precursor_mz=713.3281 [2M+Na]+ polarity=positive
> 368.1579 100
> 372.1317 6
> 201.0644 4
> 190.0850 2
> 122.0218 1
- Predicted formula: C18H23N3O4
- Which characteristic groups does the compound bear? amide; methoxy; benzene ring
- SMILES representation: c1(OC)cc(-c2noc(CCC(=O)NC3CCCC3)n2)ccc1OC
- MS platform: Bruker timsTOF Pro 2
- Collision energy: 20/40/60 eV combined
- Collision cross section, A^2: 259.1
